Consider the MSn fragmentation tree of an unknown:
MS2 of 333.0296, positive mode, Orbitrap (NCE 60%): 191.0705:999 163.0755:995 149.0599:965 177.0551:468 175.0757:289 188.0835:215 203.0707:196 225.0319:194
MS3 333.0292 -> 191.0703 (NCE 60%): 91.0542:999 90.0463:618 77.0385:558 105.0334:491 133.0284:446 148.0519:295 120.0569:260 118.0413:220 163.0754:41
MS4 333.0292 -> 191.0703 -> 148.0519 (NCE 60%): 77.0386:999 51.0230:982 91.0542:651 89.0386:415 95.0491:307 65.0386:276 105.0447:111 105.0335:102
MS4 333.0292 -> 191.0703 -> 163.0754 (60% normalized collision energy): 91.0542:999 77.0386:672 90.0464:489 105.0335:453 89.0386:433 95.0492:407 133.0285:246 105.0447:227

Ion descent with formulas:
C14H15Cl2O5+ -(C3H4Cl2O2)-> C11H11O3+ -(C2H3O)-> C9H8O2+
C14H15Cl2O5+ -(C3H4Cl2O2)-> C11H11O3+ -(CO)-> C10H11O2+
adduct	[M+H]+
formula	C14H14Cl2O5
class	Isocoumarins and derivatives
smiles	C(c1cc2cc(OC)cc(OC)c2c(=O)o1)C(O)C(Cl)Cl
name	3-(3,3-dichloro-2-hydroxypropyl)-6,8-dimethoxyisochromen-1-one
reported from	Hamigera fusca
